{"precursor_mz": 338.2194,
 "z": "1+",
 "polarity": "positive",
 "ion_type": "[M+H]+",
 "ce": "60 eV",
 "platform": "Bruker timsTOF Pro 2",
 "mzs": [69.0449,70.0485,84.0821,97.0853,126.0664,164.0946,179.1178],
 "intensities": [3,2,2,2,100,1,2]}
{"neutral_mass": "337.2114", "formula": "C16H27N5O3", "precursor_ion": "C16H28N5O3+", "fragments": "126.0664 C5H8N3O+", "smiles": "Cn1nc(CN2CCCCC(NC(=O)C(C)(C)C)C2=O)n(C)c1=O"}
